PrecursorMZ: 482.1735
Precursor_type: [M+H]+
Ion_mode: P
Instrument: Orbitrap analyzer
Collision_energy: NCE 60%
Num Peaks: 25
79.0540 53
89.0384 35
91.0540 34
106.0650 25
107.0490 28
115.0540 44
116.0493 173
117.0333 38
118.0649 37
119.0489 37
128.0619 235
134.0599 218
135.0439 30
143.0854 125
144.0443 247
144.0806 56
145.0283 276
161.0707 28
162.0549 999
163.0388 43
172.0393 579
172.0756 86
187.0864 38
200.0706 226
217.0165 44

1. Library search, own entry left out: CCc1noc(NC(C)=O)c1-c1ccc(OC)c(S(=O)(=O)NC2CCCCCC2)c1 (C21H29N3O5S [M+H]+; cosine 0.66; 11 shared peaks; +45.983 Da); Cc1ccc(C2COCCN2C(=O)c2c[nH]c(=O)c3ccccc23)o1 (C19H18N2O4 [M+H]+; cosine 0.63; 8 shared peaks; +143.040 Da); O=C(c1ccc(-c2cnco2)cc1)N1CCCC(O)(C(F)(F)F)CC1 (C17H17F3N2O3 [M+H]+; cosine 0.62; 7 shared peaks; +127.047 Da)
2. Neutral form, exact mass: 481.1671
3. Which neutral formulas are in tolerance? C23H29FNO7P (-0.7 ppm), C18H37Cl2NO7S (-1.2 ppm), C25H27N3O5S (-1.9 ppm); 154 CHNOPSFCl formulas within 5 ppm
4. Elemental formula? C25H27N3O5S
5. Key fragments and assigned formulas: 200.0706 C12H10NO2+, 172.0756 C11H10NO+, 144.0806 C10H10N+, 143.0854 C11H11+, 128.0619 C10H8+
6. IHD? 14
7. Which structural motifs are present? amide, methoxy, sulfonamide, benzene ring
8. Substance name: N-(3-ETHYL-4-{4-METHOXY-3-[(4-PHENYL-1,2,3,6-TETRAHYDROPYRIDIN-1-YL)SULFONYL]PHENYL}-1,2-OXAZOL-5-YL)ACETAMIDE
9. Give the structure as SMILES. CCc1noc(NC(C)=O)c1-c1ccc(OC)c(S(=O)(=O)N2CC=C(c3ccccc3)CC2)c1
